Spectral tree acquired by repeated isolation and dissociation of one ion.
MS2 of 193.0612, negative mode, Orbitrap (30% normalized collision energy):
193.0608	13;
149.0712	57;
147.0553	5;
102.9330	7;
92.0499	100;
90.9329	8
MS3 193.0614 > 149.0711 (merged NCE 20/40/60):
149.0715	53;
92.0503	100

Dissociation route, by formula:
C9H9N2O3- -(CO2)-> C8H9N2O-
{"adduct": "[M-H]-", "formula": "C9H10N2O3", "class": "Benzenoids > Benzene and substituted derivatives > Benzoic acids and derivatives", "name": "4-Aminohippuric acid", "smiles": "Nc1ccc(C(=O)NCC(=O)O)cc1"}
